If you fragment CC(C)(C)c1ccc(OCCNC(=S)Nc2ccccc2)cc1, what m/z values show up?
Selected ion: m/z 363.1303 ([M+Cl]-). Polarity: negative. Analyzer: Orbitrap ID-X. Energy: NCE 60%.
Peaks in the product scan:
57.9749 17 CNS-
117.0448 50
133.0647 4 C9H9O-
149.0958 100 C10H13O-
